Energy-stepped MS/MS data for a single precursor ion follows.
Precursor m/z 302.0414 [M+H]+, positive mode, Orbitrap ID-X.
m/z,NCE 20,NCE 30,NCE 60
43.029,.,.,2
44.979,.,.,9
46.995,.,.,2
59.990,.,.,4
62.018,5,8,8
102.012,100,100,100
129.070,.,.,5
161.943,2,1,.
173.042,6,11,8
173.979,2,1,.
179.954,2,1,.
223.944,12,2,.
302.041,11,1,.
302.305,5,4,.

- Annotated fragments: 173.042 C11H9S+; 102.012 C2H4N3S+
- Which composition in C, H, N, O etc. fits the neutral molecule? C14H11N3OS2
- Report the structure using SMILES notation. O=C(CSc1ccc2ccccc2c1)Nc1nncs1
